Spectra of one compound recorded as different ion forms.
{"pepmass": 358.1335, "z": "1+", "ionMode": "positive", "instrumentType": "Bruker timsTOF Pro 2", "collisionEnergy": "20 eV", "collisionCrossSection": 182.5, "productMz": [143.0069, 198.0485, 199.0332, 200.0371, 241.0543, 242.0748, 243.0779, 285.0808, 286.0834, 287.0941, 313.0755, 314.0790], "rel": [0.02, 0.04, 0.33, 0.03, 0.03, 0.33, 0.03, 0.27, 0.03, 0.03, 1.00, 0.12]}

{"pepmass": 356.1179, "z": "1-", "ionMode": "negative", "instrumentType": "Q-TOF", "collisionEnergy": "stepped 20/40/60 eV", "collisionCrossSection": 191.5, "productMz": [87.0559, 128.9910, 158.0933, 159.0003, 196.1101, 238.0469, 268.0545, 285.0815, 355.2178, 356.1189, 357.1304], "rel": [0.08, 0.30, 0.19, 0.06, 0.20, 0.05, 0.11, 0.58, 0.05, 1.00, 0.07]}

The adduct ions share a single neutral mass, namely 357.1262 from 358.1335 as [M+H]+, 357.1252 from 356.1179 as [M-H]-.
Question: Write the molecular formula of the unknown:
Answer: C16H21ClFN3O3
Question: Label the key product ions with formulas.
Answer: from the [M+H]+ precursor, 313.0755 C14H15ClFN2O3+; 285.0808 C13H15ClFN2O2+; 242.0748 C12H14ClFNO+; 199.0332 C10H9ClFO+; 198.0485 C10H10ClFN+
Question: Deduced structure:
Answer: CCNC(=O)NC(=O)C(C)NC1CCOC1c1ccc(Cl)c(F)c1
